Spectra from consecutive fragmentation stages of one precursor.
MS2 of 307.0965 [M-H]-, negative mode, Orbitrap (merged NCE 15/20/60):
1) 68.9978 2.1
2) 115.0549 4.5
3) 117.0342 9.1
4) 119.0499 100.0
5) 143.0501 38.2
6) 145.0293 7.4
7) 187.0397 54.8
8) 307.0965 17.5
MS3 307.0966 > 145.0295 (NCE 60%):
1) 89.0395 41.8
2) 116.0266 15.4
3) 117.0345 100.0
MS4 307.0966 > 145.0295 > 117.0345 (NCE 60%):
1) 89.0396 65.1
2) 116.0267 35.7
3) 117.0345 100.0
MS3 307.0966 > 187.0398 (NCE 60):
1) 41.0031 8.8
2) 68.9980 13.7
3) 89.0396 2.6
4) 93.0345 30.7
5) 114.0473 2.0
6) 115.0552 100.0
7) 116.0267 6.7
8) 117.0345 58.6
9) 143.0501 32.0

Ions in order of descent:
C19H15O4- -(C10H10O2)-> C9H5O2- -(CO)-> C8H5O-
C19H15O4- -(C8H8O)-> C11H7O3-
- Chemical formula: C19H16O4
- Any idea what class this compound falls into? Linear diarylheptanoids
- Inferred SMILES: O=C(C=Cc1ccc(O)cc1)CC(=O)C=Cc1ccc(O)cc1
- What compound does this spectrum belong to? Bisdemethoxycurcumin
- The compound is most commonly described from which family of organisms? Zingiberaceae
